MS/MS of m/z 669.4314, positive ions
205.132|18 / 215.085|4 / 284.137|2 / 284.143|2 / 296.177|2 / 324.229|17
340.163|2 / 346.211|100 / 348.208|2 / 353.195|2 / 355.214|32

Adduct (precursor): [2M+Na]+
Molecular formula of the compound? C17H29N3O3
For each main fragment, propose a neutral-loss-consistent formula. 346.211 C17H29N3NaO3+; 205.132 C10H18N2NaO+
Molecular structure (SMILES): O=C(NC1CCC(O)CC1)N1CCC(N2CCCCC2=O)CC1
Which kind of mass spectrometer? Bruker timsTOF Pro 2
Collision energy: 20/40/60 eV combined
CCS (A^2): 254.0
